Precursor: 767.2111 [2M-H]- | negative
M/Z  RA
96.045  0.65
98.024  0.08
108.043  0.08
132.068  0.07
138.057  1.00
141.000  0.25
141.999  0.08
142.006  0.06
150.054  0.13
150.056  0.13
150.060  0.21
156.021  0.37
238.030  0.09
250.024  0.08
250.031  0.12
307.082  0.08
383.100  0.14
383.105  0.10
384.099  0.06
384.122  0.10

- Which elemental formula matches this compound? C17H21ClN2O6
- Substructures: carboxylic acid; amide; lactam; methoxy; benzene ring; aryl chloride
- Give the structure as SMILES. COCC(C)(NC(=O)C1CC(=O)N(c2cc(Cl)ccc2OC)C1)C(=O)O
- Instrument: Bruker timsTOF Pro 2
- Collision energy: 60 eV
- CCS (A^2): 263.5
